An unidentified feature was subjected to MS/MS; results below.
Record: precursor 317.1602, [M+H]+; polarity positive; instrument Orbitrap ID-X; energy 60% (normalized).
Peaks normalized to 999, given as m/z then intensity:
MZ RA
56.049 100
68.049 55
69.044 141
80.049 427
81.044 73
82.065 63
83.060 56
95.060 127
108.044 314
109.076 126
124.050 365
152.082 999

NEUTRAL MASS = 316.1535
PRECURSOR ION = C16H21N4O3+
FRAGMENTS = 152.082 C7H10N3O+, 124.050 C5H6N3O+, 108.044 C6H6NO+, 95.060 C5H7N2+, 80.049 C5H6N+
FORMULA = C16H20N4O3
RDBE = 9
GROUPS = urea; benzene ring; pyrazole
SMILES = CCc1nn(C)cc1NC(=O)Nc1ccc2c(c1)OC(C)(C)O2
